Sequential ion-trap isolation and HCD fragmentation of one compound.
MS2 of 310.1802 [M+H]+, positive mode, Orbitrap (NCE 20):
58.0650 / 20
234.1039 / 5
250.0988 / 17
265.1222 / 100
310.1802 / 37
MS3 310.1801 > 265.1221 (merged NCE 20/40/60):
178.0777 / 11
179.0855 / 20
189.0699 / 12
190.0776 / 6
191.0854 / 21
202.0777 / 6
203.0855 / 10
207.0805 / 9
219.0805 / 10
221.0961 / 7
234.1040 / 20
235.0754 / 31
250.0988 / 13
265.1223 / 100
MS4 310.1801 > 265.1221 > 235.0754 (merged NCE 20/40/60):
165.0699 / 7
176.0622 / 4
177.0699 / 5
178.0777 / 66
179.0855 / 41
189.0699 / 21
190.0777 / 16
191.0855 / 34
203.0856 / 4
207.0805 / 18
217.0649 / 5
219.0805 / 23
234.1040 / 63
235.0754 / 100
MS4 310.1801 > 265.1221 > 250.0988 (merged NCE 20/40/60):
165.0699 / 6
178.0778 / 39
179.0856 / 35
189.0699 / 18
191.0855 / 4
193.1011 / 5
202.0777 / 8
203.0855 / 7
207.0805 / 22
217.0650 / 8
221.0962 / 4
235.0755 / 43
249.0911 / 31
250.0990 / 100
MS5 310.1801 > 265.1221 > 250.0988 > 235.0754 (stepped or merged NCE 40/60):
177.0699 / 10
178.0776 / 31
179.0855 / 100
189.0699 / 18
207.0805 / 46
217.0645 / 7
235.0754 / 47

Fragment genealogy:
C20H24NO2+ -(C2H7N)-> C18H17O2+ -(C2H6)-> C16H11O2+
C20H24NO2+ -(C2H7N)-> C18H17O2+ -(CH3)-> C17H14O2+ -(CH3)-> C16H11O2+
{"formula": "C20H23NO2", "smiles": "COc1cc(CCN(C)C)c2ccc3ccccc3c2c1OC", "name": "Atherosperminine", "main_family": "Annonaceae"}
